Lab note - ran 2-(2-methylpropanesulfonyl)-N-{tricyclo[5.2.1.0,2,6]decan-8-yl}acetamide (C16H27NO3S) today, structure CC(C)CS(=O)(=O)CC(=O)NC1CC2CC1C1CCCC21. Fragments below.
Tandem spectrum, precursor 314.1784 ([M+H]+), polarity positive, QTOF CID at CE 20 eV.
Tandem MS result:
67.055	3	C5H7+
79.055	2	C6H7+
93.070	6	C7H9+
107.086	5	C8H11+
135.117	100	C10H15+
180.069	33	C6H14NO3S+
314.179	36	C16H28NO3S+
Ion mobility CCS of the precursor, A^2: 180.2
